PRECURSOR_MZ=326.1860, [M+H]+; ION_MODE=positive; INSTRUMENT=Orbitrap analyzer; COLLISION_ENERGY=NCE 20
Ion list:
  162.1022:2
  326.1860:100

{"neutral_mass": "325.1790", "formula": "C19H23N3O2", "smiles": "COc1cc2c(cc1OC)CN(c1ncnc3c1CCCC3)CC2"}
